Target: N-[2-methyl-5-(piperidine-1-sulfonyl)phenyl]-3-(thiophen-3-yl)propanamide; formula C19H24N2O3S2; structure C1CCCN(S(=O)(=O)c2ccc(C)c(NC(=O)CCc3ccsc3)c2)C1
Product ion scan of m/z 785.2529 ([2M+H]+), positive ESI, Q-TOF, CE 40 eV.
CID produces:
393.1303:100 C19H25N2O3S2+ / 139.0222:3 C7H7OS+ / 84.0811:2 C5H10N+
CCS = 267.3
